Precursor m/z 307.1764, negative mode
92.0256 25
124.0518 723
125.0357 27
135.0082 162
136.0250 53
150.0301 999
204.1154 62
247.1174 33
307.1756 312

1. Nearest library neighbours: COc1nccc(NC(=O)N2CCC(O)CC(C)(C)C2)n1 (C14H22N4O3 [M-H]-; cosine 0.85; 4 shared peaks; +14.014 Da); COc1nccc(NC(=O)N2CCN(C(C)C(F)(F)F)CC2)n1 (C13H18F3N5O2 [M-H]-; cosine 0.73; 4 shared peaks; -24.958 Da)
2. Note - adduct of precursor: [M-H]-
3. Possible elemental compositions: C9H25N8O2P (-0.4 ppm), C14H28O7 (+0.6 ppm), C15H24N4O3 (-3.8 ppm), C10H24N6O5 (+9.3 ppm); 17 CHNOPSFCl formulas within 10 ppm
4. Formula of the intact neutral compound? C15H24N4O3
5. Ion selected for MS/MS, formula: C15H23N4O3-
6. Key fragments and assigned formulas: 247.1174 C12H15N4O2-, 150.0301 C6H4N3O2-, 136.0250 C6H4N2O2-, 124.0518 C5H6N3O-
7. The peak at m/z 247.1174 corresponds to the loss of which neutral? C3H8O
8. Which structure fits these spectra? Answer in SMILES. CCCOC1CCCN(C(=O)Nc2ccnc(OC)n2)CC1
9. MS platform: Bruker timsTOF Pro 2
10. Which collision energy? 40 eV
11. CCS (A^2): 179.5
